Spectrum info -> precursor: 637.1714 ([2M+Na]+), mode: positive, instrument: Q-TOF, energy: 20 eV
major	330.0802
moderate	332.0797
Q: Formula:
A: C13H14FN5OS
